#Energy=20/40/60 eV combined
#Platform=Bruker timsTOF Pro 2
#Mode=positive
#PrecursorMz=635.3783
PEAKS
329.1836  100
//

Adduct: [2M+Na]+
Formula: C17H26N2O3
Precursor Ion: C34H52N4NaO6+
Fragments: 329.1836 C17H26N2NaO3+
